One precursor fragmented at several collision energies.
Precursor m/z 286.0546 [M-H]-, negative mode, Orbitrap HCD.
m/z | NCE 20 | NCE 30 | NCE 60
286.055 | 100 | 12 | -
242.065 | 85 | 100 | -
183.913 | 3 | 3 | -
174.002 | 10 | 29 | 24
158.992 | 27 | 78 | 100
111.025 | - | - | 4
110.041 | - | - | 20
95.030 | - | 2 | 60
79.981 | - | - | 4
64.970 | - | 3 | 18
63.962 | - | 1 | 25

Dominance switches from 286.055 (C12H13FNO4S-) to 158.992 (C6H4FO2S-) across the collision energy range.
Assigned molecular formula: C12H14FNO4S. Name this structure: 1-[(4-fluorophenyl)sulfonyl]-4-piperidinecarboxylic acid. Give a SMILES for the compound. O=C(O)C1CCN(S(=O)(=O)c2ccc(F)cc2)CC1.
